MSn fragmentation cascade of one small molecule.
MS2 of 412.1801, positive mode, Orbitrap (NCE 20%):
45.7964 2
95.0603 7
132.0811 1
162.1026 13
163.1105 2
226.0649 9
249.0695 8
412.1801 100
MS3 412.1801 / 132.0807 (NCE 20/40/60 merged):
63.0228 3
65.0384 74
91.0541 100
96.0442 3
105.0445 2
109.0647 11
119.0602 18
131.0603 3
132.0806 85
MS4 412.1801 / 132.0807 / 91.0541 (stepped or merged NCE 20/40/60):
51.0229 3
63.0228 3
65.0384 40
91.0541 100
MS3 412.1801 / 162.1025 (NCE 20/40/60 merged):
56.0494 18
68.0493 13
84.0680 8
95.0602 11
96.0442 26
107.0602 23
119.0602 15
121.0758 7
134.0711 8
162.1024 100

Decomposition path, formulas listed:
C21H26N5O2S+, minus C12H16N4O2S gives C9H10N+, minus C2H3N gives C7H7+
C21H26N5O2S+, minus C12H14N2O2S gives C9H12N3+
ADDUCT: [M+H]+
FORMULA: C21H25N5O2S
SMILES: c1ccnc(N2CCN(S(=O)(=O)c3c(C)nn(-c4ccc(C)cc4)c3C)CC2)c1
NAME: 1-{[3,5-DIMETHYL-1-(4-METHYLPHENYL)-1H-PYRAZOL-4-YL]SULFONYL}-4-(PYRIDIN-2-YL)PIPERAZINE
